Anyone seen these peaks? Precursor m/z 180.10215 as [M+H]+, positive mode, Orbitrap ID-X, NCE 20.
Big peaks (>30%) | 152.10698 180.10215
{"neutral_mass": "179.0946", "candidate_formulas": "C10H13NO2 (+1.4 ppm)", "formula": "C10H13NO2", "fragments": "152.10698 C9H14NO+", "class": "Pyridines and derivatives / Pyridinecarboxylic acids and derivatives", "np_class": "Alkaloids; Nicotinic acid alkaloids; Pyridine alkaloids", "smiles": "CCCCc1ccc(C(=O)O)nc1", "name": "fusaric acid", "main_family": "Nectriaceae"}
